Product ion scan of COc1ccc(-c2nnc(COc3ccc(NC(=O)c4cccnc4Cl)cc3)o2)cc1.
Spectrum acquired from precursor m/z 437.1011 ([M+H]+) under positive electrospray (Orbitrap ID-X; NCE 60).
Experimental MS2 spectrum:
118.041:2;133.064:16;135.044:100 [C8H7O2+];139.989:7 [C6H3ClNO+];190.074:7
